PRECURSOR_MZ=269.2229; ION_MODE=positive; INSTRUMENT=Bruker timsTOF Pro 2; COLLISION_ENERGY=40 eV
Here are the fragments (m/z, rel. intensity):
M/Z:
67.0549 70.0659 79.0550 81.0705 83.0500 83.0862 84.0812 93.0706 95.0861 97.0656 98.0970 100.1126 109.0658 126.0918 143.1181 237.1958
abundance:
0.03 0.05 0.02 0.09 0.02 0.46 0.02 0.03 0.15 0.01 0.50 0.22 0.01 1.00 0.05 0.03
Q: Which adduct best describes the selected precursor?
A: [M+H]+
Q: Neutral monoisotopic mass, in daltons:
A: 268.2151
Q: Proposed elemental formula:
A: C15H28N2O2
Q: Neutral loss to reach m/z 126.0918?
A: C8H17NO
Q: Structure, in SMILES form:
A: COCCC1(CNC(=O)N2CCCCCC2)CCC1
